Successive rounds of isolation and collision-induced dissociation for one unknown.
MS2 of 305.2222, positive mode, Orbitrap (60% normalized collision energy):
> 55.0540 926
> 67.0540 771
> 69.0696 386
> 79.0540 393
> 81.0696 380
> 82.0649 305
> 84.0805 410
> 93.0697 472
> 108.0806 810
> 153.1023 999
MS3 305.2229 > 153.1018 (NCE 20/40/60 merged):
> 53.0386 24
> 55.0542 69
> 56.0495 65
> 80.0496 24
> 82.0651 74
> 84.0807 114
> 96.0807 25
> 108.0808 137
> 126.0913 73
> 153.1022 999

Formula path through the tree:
C18H29N2O2+ -(C10H16O)-> C8H13N2O+
So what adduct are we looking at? [M+H]+. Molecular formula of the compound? C18H28N2O2. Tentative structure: O=C(CCC1CCCCCC1)N1CCC(c2cnco2)CC1.
